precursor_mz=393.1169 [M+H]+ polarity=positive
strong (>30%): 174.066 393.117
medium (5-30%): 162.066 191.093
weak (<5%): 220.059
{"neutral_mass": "392.1096", "formula": "C18H15F3N4O3", "smiles": "O=C(Cc1ccc(OC(F)(F)F)cc1)N1CCc2nc3cc[nH]n3c(=O)c2C1", "instrument": "Orbitrap ID-X", "collision_energy": "NCE 20"}
